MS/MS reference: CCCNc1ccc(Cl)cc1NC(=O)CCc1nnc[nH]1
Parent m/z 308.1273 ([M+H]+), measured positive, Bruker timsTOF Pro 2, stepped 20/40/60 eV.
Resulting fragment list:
big peaks (>30%):
290.118 [C14H17ClN5+],96.056 [C4H6N3+],124.051 [C5H6N3O+],185.085 [C9H14ClN2+]
mid-size peaks (5-30%):
142.030 [C9H4NO+],179.038 [C9H8ClN2+],248.071 [C11H11ClN5+],166.030,308.128 [C14H19ClN5O+],221.085 [C12H14ClN2+]
small peaks (<5%):
108.069,153.022 [C7H6ClN2+]
Ion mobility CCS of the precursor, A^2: 171.7
